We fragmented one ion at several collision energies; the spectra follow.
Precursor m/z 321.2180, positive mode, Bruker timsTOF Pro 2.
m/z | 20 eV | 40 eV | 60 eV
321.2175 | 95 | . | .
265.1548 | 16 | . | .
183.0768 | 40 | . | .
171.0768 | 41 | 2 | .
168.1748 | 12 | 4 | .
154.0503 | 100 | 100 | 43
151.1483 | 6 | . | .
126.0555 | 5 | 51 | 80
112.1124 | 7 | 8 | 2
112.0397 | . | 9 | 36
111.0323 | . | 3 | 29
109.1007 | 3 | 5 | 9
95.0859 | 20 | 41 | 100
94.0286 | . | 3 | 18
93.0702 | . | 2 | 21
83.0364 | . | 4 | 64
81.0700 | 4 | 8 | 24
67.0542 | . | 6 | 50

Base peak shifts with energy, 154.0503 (C7H8NO3+) first, then 95.0859 (C7H11+) at the top of the ramp.
- What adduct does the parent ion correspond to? [M+H]+
- Propose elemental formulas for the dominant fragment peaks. 265.1548 C14H21N2O3+, 183.0768 C8H11N2O3+, 171.0768 C7H11N2O3+, 168.1748 C11H22N+, 154.0503 C7H8NO3+, 126.0555 C6H8NO2+, 112.0397 C5H6NO2+, 111.0323 C5H5NO2+
- Candidate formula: C18H28N2O3
- Connectivity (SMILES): COc1cc(CCC(=O)N2CC3(CCCCC3)C2C(C)C)on1
